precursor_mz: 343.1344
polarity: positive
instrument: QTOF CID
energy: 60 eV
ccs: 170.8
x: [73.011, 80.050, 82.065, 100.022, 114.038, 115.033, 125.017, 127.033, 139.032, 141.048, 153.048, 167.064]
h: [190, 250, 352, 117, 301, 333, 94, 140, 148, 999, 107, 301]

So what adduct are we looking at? [M+H]+. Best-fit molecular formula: C16H18N6OS. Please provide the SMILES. Cc1csc(N2CCN(Cc3nc(-c4ccccn4)no3)CC2)n1. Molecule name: 1-(4-methyl-1,3-thiazol-2-yl)-4-{[3-(pyridin-2-yl)-1,2,4-oxadiazol-5-yl]methyl}piperazine.
